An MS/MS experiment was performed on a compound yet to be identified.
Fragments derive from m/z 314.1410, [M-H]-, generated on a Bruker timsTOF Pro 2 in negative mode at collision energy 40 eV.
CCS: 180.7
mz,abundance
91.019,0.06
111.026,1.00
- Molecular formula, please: C16H18FN5O
- SMILES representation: CCc1cc(NC(C)COc2cccc(F)c2)n2ncnc2n1
